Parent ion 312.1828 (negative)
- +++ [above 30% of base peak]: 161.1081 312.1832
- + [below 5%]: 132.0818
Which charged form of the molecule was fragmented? [M-H]-
What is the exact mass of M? 313.1903
MolecularFormula: C17H23N5O
Major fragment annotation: 161.1081 C10H13N2-
How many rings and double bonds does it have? 9
SMILES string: C1CN(C(=O)NCc2cc(C)nn2C)CCN1c1ccccc1
MS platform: Bruker timsTOF Pro 2
Collision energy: stepped 20/40 eV
CCS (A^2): 186.2
